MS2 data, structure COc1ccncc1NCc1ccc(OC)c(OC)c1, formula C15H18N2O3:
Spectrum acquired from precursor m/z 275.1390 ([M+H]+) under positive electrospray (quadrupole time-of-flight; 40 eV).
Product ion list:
over 30% | 151.0758
5 to 30% | 107.0494; 108.0571; 124.0633
up to 5% | 79.0419; 95.0606; 107.0368; 135.0445
Collision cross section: 168.9
